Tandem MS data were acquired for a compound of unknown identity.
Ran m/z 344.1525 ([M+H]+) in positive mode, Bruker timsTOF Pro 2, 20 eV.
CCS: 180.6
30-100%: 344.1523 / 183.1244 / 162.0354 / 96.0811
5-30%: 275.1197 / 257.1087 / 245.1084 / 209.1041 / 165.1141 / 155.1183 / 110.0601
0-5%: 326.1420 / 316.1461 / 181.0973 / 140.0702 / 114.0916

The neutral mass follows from [M+H]+ as 344.1525 - 1.0073 = 343.1452 Da.
Against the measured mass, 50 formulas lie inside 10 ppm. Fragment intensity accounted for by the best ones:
C14H19F2N5O3 -1.1 ppm, 96%
C9H20ClF2N9O +1.4 ppm, 97%
C17H18FN5O2 +2.2 ppm, 100%
C20H17N5O +5.6 ppm, 95%
C14H22FN5O2S -7.6 ppm, 96%
Chosen: C17H18FN5O2. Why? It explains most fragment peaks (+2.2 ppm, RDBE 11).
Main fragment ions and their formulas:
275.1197 C15H16FN2O2+, loss of C2H3N3
257.1087 C15H14FN2O+, loss of C2H5N3O
245.1084 C14H14FN2O+, loss of C3H5N3O
209.1041 C9H13N4O2+, loss of C8H6FN
183.1244 C8H15N4O+, loss of C9H4FNO
162.0354 C9H5FNO+, loss of C8H14N4O
96.0811 C6H10N+, loss of C11H9FN4O2
Which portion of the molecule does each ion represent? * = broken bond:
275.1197 *CC1(O)CCCN(C(=O)c2cc3cc(F)ccc3[nH]2)C1
257.1087 *CC1(*)CCCN(C(=O)c2cc3cc(F)ccc3[nH]2)C1
245.1084 *C1(*)CCCN(C(=O)c2cc3cc(F)ccc3[nH]2)C1
209.1041 *C(=O)N1CCCC(O)(Cn2ccnn2)C1
The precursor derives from 1-(5-fluoro-1H-indole-2-carbonyl)-3-[(1H-1,2,3-triazol-1-yl)methyl]piperidin-3-ol (C17H18FN5O2), SMILES c1cn(CC2(O)CCCN(C(=O)c3cc4cc(F)ccc4[nH]3)C2)nn1.
